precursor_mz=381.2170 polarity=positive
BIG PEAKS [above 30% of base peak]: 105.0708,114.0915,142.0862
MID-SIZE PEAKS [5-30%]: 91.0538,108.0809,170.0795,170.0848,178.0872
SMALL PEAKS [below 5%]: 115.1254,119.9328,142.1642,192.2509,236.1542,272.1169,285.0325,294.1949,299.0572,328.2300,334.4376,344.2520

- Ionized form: [M+H]+
- So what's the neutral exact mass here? 380.2100
- Anyone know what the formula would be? C23H28N2O3
- Elucidated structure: CC(c1ccccc1)N(Cc1ccccc1)C(=O)CN1CCCCC(O)C1=O
- Identity: N-benzyl-2-(3-hydroxy-2-oxoazepan-1-yl)-N-[(1R)-1-phenylethyl]acetamide
- Instrument: Bruker timsTOF Pro 2
- CE: 40 eV
- Collision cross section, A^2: 282.9
